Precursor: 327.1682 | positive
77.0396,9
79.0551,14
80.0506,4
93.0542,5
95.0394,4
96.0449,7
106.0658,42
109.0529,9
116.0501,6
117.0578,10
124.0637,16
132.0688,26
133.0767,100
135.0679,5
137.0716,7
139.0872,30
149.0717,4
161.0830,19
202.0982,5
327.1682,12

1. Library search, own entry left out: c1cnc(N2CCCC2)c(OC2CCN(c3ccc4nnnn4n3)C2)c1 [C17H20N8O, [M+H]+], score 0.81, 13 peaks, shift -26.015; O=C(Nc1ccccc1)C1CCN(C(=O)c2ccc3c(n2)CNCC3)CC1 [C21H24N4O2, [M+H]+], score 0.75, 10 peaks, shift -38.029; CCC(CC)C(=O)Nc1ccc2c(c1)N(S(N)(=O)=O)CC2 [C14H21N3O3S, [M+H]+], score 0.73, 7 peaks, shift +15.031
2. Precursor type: [M+H]+
3. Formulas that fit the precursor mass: C15H18N8O (+1.7 ppm), C9H20F2N8O3 (-5.3 ppm), C14H25F3N2OS (-9.3 ppm), C13H28Cl2N4O (-9.5 ppm); 39 CHNOPSFCl formulas within 10 ppm
4. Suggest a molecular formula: C15H18N8O
5. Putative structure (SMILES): CN(C)c1ncccc1OC1CCN(c2ccc3nnnn3n2)C1
6. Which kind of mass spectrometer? Bruker timsTOF Pro 2
7. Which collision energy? stepped 20/40/60 eV
8. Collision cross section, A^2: 166.1
